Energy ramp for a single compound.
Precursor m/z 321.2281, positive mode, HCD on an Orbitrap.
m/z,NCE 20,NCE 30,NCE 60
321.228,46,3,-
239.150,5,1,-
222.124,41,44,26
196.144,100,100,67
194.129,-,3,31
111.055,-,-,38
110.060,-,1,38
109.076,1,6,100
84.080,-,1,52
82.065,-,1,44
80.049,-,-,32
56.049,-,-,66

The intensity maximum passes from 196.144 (C10H18N3O+) at low energy to 109.076 (C6H9N2+) at high energy.
ADDUCT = [M+H]+
FRAGMENTS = 222.124 C11H16N3O2+, 196.144 C10H18N3O+, 194.129 C10H16N3O+, 111.055 C5H7N2O+, 110.060 C6H8NO+, 109.076 C6H9N2+, 84.080 C5H10N+, 82.065 C5H8N+
FORMULA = C17H28N4O2
SMILES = N1(C(=O)NC2CCCCC2)CCC(c2nnc(C(C)C)o2)CC1
